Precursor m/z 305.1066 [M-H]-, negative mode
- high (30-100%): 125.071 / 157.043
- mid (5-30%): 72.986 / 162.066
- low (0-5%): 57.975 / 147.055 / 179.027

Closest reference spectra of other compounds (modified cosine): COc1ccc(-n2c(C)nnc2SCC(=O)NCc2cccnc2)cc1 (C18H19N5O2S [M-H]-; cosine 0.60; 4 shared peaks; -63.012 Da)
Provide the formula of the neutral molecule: C14H18N4O2S
Which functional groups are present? amide, nitrile, pyridine
What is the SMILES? Cc1cc(C)n(NC(=S)NC(=O)CC(C)C)c(=O)c1C#N
MS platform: Orbitrap ID-X
Which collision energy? 20% (normalized)
